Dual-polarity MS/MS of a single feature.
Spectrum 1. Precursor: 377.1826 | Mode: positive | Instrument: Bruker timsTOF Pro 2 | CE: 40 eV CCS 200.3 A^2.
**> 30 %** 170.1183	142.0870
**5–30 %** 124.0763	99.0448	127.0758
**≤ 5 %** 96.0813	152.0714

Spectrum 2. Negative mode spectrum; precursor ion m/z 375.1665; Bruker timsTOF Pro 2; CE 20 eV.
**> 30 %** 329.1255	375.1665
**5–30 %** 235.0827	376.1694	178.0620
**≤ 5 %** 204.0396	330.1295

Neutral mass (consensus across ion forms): 376.1753 from 377.1826 as [M+H]+, 376.1738 from 375.1665 as [M-H]-
Q: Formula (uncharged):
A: C18H24N4O5
Q: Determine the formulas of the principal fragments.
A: from the [M-H]- precursor, 329.1255 C16H17N4O4-; 235.0827 C10H11N4O3-; 204.0396 C9H6N3O3-; 178.0620 C8H8N3O2-
Q: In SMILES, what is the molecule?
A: CCOC(=O)C1CCCN(CC(=O)Nc2cc(C(N)=O)cc(C(N)=O)c2)C1
